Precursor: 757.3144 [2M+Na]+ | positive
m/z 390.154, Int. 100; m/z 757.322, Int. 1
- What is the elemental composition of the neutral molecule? C19H21N5O3
- What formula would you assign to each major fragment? 390.154 C19H21N5NaO3+
- Instrument: Bruker timsTOF Pro 2
- CE: 20 eV
- Collision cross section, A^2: 285.6
